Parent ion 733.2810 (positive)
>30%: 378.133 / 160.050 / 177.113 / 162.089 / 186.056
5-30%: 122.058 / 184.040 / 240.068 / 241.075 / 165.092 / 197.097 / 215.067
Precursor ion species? [2M+Na]+. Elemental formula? C17H25NO5S. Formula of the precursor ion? C34H50N2NaO10S2+. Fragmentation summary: 186.056 C6H13NNaO2S+, 184.040 C6H11NNaO2S+, 162.089 C8H13NNaO+, 160.050 C8H9NaO2+, 122.058 C5H9NNaO+. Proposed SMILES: CCN(C(=O)C(C)Oc1ccc(C)cc1OC)C1CCS(=O)(=O)C1. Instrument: Bruker timsTOF Pro 2. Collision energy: 60 eV. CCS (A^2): 256.6.
